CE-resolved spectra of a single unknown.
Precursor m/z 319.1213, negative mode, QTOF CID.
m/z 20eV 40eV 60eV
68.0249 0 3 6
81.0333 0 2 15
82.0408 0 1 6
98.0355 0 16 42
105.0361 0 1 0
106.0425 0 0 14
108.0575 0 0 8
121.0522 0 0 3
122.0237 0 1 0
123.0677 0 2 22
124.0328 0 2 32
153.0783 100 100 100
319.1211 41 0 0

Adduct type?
[M-H]-
Give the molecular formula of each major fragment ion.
153.0783 C6H9N4O-, 123.0677 C5H7N4-, 98.0355 C3H4N3O-, 81.0333 C5H5O-
What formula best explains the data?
C15H17FN4O3
Putative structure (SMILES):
COc1ccc(F)cc1CC(=O)NC1CCOC1c1ncn[nH]1
